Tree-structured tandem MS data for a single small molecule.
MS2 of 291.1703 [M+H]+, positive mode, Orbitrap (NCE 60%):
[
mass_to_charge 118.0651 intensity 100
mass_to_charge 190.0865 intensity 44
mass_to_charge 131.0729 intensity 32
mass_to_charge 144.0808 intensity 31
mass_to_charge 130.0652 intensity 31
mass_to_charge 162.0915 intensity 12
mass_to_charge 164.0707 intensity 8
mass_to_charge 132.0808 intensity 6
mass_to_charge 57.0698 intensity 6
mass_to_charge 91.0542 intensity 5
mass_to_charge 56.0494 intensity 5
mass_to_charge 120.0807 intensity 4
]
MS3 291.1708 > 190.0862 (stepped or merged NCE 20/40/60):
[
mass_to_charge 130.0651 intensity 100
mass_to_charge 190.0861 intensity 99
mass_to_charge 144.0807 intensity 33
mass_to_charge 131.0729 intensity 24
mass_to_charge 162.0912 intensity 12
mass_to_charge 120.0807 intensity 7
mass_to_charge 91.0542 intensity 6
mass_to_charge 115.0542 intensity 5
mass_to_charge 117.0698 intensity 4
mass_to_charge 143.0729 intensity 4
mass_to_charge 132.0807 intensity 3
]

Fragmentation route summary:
C16H23N2O3+ -(C5H11NO)-> C11H12NO2+
Formula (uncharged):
C16H22N2O3
Structure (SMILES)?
CC(C)(C)OC(=O)CN1C(=O)C(N)CCc2ccccc21
